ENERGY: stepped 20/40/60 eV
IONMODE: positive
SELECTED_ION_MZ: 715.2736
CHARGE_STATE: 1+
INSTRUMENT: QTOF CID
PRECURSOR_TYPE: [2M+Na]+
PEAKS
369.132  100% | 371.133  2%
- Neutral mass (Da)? 346.1430
- What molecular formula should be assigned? C20H18N4O2
- Formula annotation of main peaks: 369.132 C20H18N4NaO2+
